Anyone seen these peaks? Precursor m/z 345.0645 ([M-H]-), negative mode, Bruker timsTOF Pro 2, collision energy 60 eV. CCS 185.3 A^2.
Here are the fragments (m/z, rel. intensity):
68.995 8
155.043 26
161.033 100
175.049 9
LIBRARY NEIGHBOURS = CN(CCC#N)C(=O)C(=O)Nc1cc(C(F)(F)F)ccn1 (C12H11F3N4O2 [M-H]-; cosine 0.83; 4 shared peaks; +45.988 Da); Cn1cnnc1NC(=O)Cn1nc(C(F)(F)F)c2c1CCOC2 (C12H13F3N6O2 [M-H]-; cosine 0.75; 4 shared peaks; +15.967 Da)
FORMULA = C13H13F3N4O2S
FRAGMENTS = 175.049 C7H6F3N2-, 161.033 C6H4F3N2-, 68.995 CF3-
RDBE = 8
SMILES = O=C(Cn1nc(C(F)(F)F)c2c1CCOC2)NCc1nccs1
